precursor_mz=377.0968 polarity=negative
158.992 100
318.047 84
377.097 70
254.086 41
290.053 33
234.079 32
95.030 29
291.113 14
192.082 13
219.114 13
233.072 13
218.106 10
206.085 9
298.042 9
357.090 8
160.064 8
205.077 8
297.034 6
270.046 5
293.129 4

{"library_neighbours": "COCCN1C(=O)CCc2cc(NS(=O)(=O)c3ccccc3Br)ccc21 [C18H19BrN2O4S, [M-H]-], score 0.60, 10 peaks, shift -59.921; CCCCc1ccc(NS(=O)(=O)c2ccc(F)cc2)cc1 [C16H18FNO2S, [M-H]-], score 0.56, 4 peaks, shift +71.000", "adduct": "[M-H]-", "neutral_mass": "378.1050", "candidate_formulas": "C15H24Cl2N4OS (-1.9 ppm), C18H19FN2O4S (-2.3 ppm), C18H20Cl2N4O (+7.0 ppm), C18H28Cl2S2 (+8.3 ppm); 152 CHNOPSFCl formulas within 10 ppm", "formula": "C18H19FN2O4S", "rdbe": "10", "smiles": "COCCN1C(=O)CCc2cc(NS(=O)(=O)c3ccccc3F)ccc21", "instrument": "Bruker timsTOF Pro 2", "collision_energy": "40 eV", "ccs": "190.1"}
